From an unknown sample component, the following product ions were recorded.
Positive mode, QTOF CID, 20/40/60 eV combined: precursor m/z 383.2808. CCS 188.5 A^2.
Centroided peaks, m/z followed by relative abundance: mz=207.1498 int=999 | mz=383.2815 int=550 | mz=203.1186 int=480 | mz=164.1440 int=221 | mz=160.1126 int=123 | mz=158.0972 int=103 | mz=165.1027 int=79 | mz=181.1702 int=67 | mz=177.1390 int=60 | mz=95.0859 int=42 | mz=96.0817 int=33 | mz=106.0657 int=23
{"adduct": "[M+H]+", "neutral_mass": "382.2733", "fragments": "207.1498 C12H19N2O+; 203.1186 C12H15N2O+; 164.1440 C11H18N+", "formula": "C23H34N4O", "rdbe": "9", "groups": "tertiary amine; aniline nitrogen; urea; benzene ring; piperidine; pyrrolidine", "smiles": "O=C(NCC1CCN(c2ccccc2)C1)NC1C2CCCC1CN(C1CC1)C2"}
